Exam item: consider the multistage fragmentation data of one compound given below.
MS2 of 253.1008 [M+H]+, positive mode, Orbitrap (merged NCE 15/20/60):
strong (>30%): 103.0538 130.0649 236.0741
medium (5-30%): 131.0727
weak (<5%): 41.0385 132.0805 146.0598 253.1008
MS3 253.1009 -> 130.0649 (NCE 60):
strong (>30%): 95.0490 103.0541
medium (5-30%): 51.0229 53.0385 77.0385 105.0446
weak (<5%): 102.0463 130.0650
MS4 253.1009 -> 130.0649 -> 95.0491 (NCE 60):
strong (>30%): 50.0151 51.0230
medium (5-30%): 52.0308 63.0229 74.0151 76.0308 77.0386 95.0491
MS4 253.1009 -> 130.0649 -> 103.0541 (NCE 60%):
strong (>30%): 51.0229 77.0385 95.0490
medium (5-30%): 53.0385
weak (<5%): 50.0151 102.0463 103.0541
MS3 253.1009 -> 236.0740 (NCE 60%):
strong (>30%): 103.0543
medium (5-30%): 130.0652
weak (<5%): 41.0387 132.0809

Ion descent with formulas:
C12H17N2O2S+ -(C3H9NO2S)-> C9H8N+ -(CHN)-> C8H7+
C12H17N2O2S+ -(H3N)-> C12H14NO2S+
Q: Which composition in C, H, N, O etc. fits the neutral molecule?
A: C12H16N2O2S
Q: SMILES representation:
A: NC1c2ccccc2CC1NS(=O)(=O)C1CC1
